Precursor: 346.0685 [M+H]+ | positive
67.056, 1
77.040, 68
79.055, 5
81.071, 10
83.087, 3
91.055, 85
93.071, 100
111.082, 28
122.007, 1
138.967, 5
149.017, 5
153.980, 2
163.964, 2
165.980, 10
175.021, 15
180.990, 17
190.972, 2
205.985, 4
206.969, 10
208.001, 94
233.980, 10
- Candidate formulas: C10H21Cl2N5S2 (-0.9 ppm), C16H15N3O2S2 (+1.9 ppm), C18H16ClNO2S (+6.4 ppm), C10H15ClF3N5OS (-7.4 ppm), C10H11F4N3O6 (+8.2 ppm); 102 CHNOPSFCl formulas within 10 ppm
- Anyone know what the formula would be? C16H15N3O2S2
- Note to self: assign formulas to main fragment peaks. 208.001 C8H6N3S2+; 111.082 C7H11O+; 93.071 C7H9+; 91.055 C7H7+; 77.040 C6H5+
- Compound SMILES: O=C(Nc1nc2ccc3scnc3c2s1)C1OCC2CCCC21
- Instrument: Bruker timsTOF Pro 2
- Energy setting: 60 eV
- Collision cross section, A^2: 180.5
